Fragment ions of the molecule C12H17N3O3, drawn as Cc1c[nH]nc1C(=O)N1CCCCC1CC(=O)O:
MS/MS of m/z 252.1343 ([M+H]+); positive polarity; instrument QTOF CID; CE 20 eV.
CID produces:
msms = {84.082: (8, "C5H10N+"), 109.041: (20, "C5H5N2O+"), 126.092: (2, "C7H12NO+"), 144.103: (16, "C7H14NO2+"), 192.114: (100, "C10H14N3O+"), 234.124: (12, "C12H16N3O2+"), 252.135: (13, "C12H18N3O3+")}
